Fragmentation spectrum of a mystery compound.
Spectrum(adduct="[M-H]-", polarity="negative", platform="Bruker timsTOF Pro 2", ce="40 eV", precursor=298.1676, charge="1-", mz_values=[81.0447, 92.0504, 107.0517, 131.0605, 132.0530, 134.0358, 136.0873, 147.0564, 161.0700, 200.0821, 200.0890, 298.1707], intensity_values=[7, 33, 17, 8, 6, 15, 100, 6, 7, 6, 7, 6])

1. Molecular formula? C16H21N5O
2. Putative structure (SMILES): C1C(c2ncc[nH]2)N(CC)CCN1C(=O)c1ccc(C)nc1
